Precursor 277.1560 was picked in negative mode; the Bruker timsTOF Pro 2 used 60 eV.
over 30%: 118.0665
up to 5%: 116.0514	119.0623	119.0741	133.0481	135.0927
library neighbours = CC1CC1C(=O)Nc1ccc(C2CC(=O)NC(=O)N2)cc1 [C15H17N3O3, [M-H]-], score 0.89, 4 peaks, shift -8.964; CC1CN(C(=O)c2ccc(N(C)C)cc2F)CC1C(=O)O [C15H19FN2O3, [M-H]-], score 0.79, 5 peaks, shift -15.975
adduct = [M-H]-
candidate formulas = C15H22N2O3 (+0.8 ppm), C9H23N6O2P (+4.6 ppm), C13H27O4P (-5.1 ppm), C8H19FN8O2 (+6.4 ppm), C13H19FN6 (-8.1 ppm); 13 CHNOPSFCl formulas within 10 ppm
formula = C15H22N2O3
groups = amide; alcohol; primary amine; benzene ring
smiles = CC(N)c1ccc(NC(=O)C2(CO)CCOCC2)cc1
name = N-[4-(1-aminoethyl)phenyl]-4-(hydroxymethyl)oxane-4-carboxamide
